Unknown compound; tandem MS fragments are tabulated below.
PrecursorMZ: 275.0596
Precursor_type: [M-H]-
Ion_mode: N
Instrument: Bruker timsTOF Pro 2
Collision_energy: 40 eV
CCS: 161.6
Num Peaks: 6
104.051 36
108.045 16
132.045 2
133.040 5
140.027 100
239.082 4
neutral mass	276.0666
fragments	239.082 C14H11N2O2-, 140.027 C7H7ClN-, 133.040 C7H5N2O-, 108.045 C6H6NO-, 104.051 C7H6N-
formula	C14H13ClN2O2
rdbe	9
name	N-(2-chloro-3-methylphenyl)-6-methyl-2-oxo-1,2-dihydropyridine-3-carboxamide
smiles	Cc1ccc(C(=O)Nc2cccc(C)c2Cl)c(=O)[nH]1
